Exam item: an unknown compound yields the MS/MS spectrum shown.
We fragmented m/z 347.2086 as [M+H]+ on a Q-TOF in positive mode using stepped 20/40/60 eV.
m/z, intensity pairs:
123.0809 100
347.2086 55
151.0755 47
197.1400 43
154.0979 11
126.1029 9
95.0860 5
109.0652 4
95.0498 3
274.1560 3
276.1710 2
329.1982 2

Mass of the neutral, [M+H]+ basis: 347.2086 - 1.0073 = 346.2013 Da
Of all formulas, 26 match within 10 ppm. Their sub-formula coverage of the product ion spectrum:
C11H26N10OS +0.4 ppm, 100%
C16H31N2O4P -2.4 ppm, 100%
C18H26N4O3 +2.4 ppm, 100%
C13H27ClN8O +4.9 ppm, 100%
C12H27N8O2P +5.4 ppm, 100%
Coverage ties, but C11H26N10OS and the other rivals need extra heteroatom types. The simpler C18H26N4O3 is right (+2.4 ppm; RDBE 8).
Fragment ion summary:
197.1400 C9H17N4O+, loss of C9H10O2
154.0979 C7H12N3O+, loss of C11H15NO2
151.0755 C9H11O2+, loss of C9H16N4O
126.1029 C6H12N3+, loss of C12H15NO3
123.0809 C8H11O+, loss of C10H16N4O2
109.0652 C7H9O+, loss of C11H18N4O2
95.0860 C7H11+, loss of C11H16N4O3
95.0498 C6H7O+, loss of C12H20N4O2
With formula C18H26N4O3, the structure that explains the spectrum is Cc1cc(C(C)C(=O)N2CCOC(c3nc(C(C)C)n[nH]3)C2)c(C)o1.
